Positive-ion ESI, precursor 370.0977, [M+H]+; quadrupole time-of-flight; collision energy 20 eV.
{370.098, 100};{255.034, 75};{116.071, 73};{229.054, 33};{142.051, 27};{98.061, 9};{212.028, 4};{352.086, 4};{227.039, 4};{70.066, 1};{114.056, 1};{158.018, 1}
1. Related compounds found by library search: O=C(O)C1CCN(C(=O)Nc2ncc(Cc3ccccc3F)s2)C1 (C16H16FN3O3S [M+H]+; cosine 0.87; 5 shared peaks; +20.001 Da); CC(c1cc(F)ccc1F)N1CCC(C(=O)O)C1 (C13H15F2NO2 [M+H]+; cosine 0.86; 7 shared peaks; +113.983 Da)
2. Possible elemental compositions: C13H14F2N7O2P (-2.8 ppm), C14H14ClF2N7O (-3.3 ppm), C16H17ClFN3O4 (+3.4 ppm); 129 CHNOPSFCl formulas within 10 ppm
3. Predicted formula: C16H17ClFN3O4
4. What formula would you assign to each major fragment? 255.034 C11H9ClFN2O2+; 229.054 C10H11ClFN2O+; 212.028 C10H8ClFNO+; 116.071 C5H10NO2+; 98.061 C5H8NO+
5. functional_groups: carboxylic acid; lactam; urea; benzene ring; pyrrolidine; aryl fluoride; aryl chloride
6. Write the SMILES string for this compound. N(C(=O)N1CCC(C(=O)O)C1)C1CCN(c2ccc(F)c(Cl)c2)C1=O
